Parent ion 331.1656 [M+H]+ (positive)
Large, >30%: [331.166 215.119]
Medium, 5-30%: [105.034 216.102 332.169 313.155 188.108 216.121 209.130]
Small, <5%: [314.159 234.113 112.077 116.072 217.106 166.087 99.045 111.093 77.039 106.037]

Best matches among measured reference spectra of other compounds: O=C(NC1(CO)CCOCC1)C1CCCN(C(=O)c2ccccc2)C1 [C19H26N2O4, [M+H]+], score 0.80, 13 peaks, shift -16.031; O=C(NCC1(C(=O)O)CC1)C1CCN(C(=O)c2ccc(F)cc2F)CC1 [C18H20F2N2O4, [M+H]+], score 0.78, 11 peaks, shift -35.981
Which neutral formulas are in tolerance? C18H22N2O4 (+1.1 ppm), C13H25F3N2O2S (-1.7 ppm), C14H28ClFO5 (-7.9 ppm); 49 CHNOPSFCl formulas within 10 ppm
Molecular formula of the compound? C18H22N2O4
Assign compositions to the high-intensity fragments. 313.155 C18H21N2O3+, 216.102 C13H14NO2+, 215.119 C13H15N2O+, 209.130 C11H17N2O2+, 188.108 C12H14NO+, 105.034 C7H5O+
Diagnostic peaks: 105.034 = benzoyl
Detected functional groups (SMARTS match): carboxylic acid; amide; benzene ring; piperidine
Deduced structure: O=C(NCC1(C(=O)O)CC1)C1CCN(C(=O)c2ccccc2)CC1
Instrument: Bruker timsTOF Pro 2
CE: 20 eV
CCS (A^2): 180.6
